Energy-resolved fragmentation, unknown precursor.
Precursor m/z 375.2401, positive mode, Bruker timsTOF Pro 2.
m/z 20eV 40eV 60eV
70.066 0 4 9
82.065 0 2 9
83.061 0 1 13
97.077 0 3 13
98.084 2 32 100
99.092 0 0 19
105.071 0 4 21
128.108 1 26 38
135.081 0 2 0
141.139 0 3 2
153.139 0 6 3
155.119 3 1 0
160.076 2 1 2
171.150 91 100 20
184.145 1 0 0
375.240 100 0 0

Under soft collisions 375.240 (C20H31N4O3+) leads; under hard collisions 98.084 (C5H10N2+) leads.
ADDUCT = [M+H]+
FRAGMENTS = 171.150 C9H19N2O+, 128.108 C7H14NO+, 105.071 C8H9+, 99.092 C5H11N2+, 98.084 C5H10N2+, 97.077 C5H9N2+, 83.061 C4H7N2+
FORMULA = C20H30N4O3
SMILES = C1CN(C(CC)CO)CCN1Cc1nc(COc2cc(C)cc(C)c2)no1
